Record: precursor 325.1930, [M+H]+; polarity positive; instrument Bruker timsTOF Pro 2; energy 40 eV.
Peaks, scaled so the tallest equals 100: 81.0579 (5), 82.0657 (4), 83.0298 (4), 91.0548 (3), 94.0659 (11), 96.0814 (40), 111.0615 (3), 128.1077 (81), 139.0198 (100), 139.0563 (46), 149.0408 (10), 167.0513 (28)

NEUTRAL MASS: 324.1849
PRECURSOR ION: C17H26FN2O3+
FRAGMENTS: 139.0563 C8H8FO+; 139.0198 C7H4FO2+; 128.1077 C7H14NO+
FORMULA: C17H25FN2O3
RDBE: 6
GROUPS: amide, methoxy, tertiary amine, benzene ring, pyrrolidine, aryl fluoride
SMILES: CCOc1c(F)cccc1C(=O)N(C)CC1CC(OC)CN1C
